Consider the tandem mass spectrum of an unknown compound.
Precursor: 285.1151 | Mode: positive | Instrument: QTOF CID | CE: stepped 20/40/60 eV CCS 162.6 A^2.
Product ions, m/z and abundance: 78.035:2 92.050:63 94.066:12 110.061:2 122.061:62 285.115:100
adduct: [M+H]+
neutral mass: 284.1073
formula: C15H13FN4O
groups: methoxy, aniline nitrogen, benzene ring, pyridine, pyrimidine, aryl fluoride
smiles: COc1ncccc1CNc1ncnc2c(F)cccc12
